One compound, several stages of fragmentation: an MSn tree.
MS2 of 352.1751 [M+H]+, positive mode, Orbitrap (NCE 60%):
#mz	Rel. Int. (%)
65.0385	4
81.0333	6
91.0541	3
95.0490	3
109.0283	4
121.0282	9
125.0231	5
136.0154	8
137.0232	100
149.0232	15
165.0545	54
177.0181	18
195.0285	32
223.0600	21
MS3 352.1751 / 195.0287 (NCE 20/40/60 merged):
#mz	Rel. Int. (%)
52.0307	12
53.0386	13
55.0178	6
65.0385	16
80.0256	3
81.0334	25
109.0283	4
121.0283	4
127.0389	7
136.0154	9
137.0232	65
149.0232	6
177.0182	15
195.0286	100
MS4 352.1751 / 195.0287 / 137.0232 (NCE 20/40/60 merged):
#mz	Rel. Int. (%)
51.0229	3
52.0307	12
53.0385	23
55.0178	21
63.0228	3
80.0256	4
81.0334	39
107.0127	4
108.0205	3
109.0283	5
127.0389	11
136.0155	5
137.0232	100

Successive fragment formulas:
C18H26NO6+, minus C9H19NO gives C9H7O5+, minus C2H2O2 gives C7H5O3+
MolecularFormula: C18H25NO6. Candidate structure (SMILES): CCOc1cc(C(=O)N(C)CC2CCCCO2)ccc1OCC(=O)O.
